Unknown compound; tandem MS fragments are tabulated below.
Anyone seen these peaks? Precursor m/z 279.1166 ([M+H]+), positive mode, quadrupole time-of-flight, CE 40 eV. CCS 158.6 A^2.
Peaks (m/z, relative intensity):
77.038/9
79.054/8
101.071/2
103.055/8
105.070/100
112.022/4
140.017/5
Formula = C14H18N2O2S
Smiles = Cc1cccc(CSCC(=O)N2CCNC(=O)C2)c1
